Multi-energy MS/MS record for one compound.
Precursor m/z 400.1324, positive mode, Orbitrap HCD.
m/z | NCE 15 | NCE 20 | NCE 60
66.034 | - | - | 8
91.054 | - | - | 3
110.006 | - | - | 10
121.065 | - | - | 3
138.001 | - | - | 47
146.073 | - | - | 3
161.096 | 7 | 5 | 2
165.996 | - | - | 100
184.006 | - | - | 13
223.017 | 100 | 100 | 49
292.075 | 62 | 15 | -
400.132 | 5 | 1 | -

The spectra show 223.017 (C9H7N2O3S+) as the strongest signal at low energy, with 165.996 (C7H4NO2S+) taking its place at high energy.
Precursor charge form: [M+H]+
Exercise: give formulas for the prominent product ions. 292.075 C13H14N3O3S+, 223.017 C9H7N2O3S+, 165.996 C7H4NO2S+
Which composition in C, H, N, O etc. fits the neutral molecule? C20H21N3O4S
Tentative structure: COc1ccc(C2CCCN2C(=O)c2cc3c(=O)n(C)c(=O)n(C)c3s2)cc1
